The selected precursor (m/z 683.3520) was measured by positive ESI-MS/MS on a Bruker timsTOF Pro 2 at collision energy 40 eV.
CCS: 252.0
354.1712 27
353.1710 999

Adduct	[2M+Na]+
Formula	C16H22N6O2
Rdbe	9
